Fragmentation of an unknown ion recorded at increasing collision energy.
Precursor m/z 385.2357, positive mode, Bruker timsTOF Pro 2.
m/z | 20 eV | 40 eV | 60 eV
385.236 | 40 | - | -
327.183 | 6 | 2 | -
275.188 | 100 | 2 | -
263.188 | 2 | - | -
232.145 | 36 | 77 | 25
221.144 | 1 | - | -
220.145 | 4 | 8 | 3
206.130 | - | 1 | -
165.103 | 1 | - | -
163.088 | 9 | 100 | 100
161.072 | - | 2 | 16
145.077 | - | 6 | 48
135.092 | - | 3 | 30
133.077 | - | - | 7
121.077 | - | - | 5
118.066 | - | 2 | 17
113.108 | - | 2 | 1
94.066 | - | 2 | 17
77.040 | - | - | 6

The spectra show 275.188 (C15H23N4O+) as the strongest signal at low energy, with 163.088 (C9H11N2O+) taking its place at high energy.
How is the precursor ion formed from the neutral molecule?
[M+H]+
Which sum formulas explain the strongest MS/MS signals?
275.188 C15H23N4O+, 232.145 C13H18N3O+, 163.088 C9H11N2O+, 161.072 C9H9N2O+, 145.077 C9H9N2+, 135.092 C8H11N2+, 118.066 C8H8N+, 94.066 C6H8N+
Which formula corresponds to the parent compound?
C20H28N6O2
Which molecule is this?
1-[(5-cyclopropyl-1,2,4-oxadiazol-3-yl)methyl]-4-[2-methyl-4-(propan-2-yl)pyrimidine-5-carbonyl]-1,4-diazepane
Q: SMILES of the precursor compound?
Cc1ncc(C(=O)N2CCCN(Cc3noc(C4CC4)n3)CC2)c(C(C)C)n1
